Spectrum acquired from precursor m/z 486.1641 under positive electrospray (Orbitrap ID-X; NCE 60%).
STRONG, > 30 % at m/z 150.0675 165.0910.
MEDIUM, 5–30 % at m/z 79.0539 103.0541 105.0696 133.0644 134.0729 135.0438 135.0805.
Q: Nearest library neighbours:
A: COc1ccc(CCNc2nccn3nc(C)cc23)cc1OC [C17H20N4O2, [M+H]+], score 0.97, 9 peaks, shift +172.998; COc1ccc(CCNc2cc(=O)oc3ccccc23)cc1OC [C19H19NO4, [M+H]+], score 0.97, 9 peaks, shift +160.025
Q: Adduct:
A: [M+H]+
Q: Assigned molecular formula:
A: C25H22F3N3O4
Q: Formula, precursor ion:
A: C25H23F3N3O4+
Q: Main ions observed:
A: 165.0910 C10H13O2+; 135.0805 C9H11O+; 135.0438 C8H7O2+; 133.0644 C9H9O+; 105.0696 C8H9+; 103.0541 C8H7+; 79.0539 C6H7+
Q: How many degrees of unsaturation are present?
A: 15
Q: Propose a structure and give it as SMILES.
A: c1(OC)cc(CCn2c(=O)c3ncccc3n(Cc3cccc(C(F)(F)F)c3)c2=O)ccc1OC
